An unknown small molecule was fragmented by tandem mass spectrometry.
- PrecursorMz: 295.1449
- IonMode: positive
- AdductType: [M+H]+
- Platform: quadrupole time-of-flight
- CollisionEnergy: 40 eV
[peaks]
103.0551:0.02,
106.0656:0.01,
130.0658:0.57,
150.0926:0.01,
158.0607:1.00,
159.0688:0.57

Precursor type [M+H]+; M(neutral) = 295.1449 - 1.0073 = 294.1376 Da.
My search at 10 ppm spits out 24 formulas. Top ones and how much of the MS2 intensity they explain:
C15H19FN2O3 -1.2 ppm, 100%
C18H18N2O2 +2.7 ppm, 100%
C13H19ClN6 +5.6 ppm, 100%
Product-ion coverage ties C18H18N2O2 with C13H19ClN6; formula assigned as C18H18N2O2 (+2.7 ppm, RDBE 11).
The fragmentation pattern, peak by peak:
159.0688 C10H9NO+, loss of C8H10NO
158.0607 C10H8NO+, loss of C8H11NO
130.0658 C9H8N+, loss of C9H11NO2
For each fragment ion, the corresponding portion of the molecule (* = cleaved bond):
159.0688 *Cc1ccc(-c2cccnc2)o1
158.0607 *Cc1ccc(-c2cccnc2)o1
130.0658 *CCc1ccc(NC*)cc1
With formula C18H18N2O2, the structure that explains the spectrum is OCCc1ccc(NCc2ccc(-c3cccnc3)o2)cc1.
